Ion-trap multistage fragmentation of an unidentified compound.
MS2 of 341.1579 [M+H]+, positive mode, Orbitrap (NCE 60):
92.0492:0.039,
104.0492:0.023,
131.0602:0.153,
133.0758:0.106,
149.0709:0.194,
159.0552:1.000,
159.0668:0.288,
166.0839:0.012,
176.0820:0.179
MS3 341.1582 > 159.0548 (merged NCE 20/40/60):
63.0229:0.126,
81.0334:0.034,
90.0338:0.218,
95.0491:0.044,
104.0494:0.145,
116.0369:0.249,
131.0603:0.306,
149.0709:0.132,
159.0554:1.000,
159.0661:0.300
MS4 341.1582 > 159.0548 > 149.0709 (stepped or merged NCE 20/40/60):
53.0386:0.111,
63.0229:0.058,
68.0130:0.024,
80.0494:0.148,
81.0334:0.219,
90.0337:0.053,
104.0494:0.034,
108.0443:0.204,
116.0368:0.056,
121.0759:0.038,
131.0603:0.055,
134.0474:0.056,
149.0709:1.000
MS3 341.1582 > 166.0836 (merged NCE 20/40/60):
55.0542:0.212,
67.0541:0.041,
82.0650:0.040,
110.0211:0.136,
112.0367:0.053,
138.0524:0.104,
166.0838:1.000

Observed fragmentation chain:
C16H20F3N4O+ -(C7H13F3N2)-> C9H7N2O+
C16H20F3N4O+ -(C9H9N3O)-> C7H11F3N+
So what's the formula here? C16H19F3N4O
Tentative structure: Cn1cnc2cc(C(=O)NC3CCN(CC(F)(F)F)CC3)ccc21
